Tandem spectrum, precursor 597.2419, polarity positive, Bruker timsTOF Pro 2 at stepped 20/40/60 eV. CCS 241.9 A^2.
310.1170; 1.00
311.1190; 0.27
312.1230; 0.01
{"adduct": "[2M+Na]+", "formula": "C15H17N3O3"}
